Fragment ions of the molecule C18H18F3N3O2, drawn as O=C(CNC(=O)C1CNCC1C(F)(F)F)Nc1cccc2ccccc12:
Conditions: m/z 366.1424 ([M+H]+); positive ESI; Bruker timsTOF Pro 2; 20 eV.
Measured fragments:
'223.069','100';'195.074','68';'366.143','44';'144.081','16';'166.048','13';'213.103','7';'201.103','6';'156.081','3'
